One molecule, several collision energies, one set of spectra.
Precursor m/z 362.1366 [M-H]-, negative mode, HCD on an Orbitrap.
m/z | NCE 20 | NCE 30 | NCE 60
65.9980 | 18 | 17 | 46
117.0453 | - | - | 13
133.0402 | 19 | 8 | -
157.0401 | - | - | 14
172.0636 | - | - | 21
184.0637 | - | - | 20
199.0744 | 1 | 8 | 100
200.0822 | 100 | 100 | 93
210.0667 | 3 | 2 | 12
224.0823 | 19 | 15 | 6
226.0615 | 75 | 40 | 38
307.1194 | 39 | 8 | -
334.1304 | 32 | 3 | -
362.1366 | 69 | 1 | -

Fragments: 226.0615 C12H8N3O2-; 210.0667 C12H8N3O-; 200.0822 C11H10N3O-
Formula: C18H17N7O2
Smiles: Cc1cc(=O)[nH]c(-c2cccc(NC(=O)c3cn(CCCC#N)nn3)c2)n1
